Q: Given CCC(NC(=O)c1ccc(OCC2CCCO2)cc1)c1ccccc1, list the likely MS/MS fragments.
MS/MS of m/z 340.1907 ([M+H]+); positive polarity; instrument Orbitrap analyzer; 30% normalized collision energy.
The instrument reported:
mz 91.054 abund 1000 | mz 222.113 abund 925 | mz 119.085 abund 806 | mz 138.055 abund 350 | mz 85.064 abund 289 | mz 121.028 abund 81 | mz 67.054 abund 69 | mz 205.086 abund 58 | mz 43.018 abund 45 | mz 57.070 abund 33 | mz 340.191 abund 27
